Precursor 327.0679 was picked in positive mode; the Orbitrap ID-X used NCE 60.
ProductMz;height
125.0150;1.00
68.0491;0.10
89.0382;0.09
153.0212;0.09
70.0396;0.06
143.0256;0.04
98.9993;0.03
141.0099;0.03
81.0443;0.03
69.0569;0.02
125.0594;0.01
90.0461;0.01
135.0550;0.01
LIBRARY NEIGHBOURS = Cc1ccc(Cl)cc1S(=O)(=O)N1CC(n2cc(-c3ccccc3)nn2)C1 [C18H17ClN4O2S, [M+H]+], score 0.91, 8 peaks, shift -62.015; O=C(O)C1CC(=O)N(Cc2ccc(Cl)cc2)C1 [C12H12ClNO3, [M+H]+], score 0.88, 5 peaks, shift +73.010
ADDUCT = [M+H]+
NEUTRAL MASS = 326.0604
CANDIDATE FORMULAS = C13H15ClN4O2S (+0.6 ppm), C8H18ClF2N2O5P (-1.1 ppm), C9H18Cl2F2N2O4 (-1.7 ppm); 50 CHNOPSFCl formulas within 5 ppm
FORMULA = C13H15ClN4O2S
GROUPS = sulfonamide; benzene ring; pyrrolidine; aryl chloride
SMILES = Cc1ccc(Cl)cc1S(=O)(=O)N1CCC(n2ccnn2)C1
